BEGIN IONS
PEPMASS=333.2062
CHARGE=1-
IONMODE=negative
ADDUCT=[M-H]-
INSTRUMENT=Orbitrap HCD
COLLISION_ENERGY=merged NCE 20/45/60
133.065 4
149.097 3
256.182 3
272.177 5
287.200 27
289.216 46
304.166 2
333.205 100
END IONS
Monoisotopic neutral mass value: 334.2144
Deduce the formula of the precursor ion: C20H29O4-
Can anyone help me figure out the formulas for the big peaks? 289.216 C19H29O2-, 287.200 C19H27O2-, 272.177 C18H24O2-
Peak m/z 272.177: C18H24O2-
Which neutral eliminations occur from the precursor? CO2 (carbon dioxide) to 289.216, CH2O2 (formic acid (or H2O + CO)) to 287.200
Suggest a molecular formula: C20H30O4
Ring/double-bond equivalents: 6
To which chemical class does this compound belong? Organoheterocyclic compounds / Naphthofurans
Groups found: lactone, alcohol
So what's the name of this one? 1,10a-dihydroxy-4,4,7,11b-tetramethyl-1,2,3,4a,5,6,6a,7,11,11a-decahydronaphtho[2,1-f][1]benzofuran-9-one
Structure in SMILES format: C12CCC3C(C)(C)CCC(O)C3(C)C1CC1(O)OC(=O)C=C1C2C
